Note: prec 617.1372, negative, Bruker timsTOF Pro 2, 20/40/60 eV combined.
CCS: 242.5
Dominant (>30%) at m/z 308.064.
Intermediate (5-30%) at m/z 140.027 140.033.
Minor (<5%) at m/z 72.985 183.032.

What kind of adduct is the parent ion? [2M-H]-. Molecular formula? C12H15N5OS2. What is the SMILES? Cc1csc(CCNC(=O)Nc2nnc(C3CC3)s2)n1.
